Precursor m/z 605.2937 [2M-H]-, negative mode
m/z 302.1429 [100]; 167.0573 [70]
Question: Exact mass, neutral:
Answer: 303.1507
Question: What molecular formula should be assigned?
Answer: C12H19F2N5O2
Question: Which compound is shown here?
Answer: 4,4-difluoro-N-{[5-(methoxymethyl)-4H-1,2,4-triazol-3-yl]methyl}-2-methylpiperidine-1-carboxamide
Question: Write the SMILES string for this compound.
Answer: COCc1nnc(CNC(=O)N2CCC(F)(F)CC2C)[nH]1
Question: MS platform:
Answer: Bruker timsTOF Pro 2
Question: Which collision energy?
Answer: 20/40/60 eV combined
Question: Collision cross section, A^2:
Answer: 248.8
